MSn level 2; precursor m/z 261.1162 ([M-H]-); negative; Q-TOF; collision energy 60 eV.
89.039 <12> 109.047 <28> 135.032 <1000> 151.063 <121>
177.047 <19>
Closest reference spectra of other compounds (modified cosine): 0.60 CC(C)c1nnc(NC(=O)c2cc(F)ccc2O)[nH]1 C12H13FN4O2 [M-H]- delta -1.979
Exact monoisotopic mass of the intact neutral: 262.1230
Assigned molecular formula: C13H15FN4O
Groups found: amide, benzene ring, aryl fluoride
Give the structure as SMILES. Cc1ccc(F)cc1C(=O)Nc1nnc(C(C)C)[nH]1
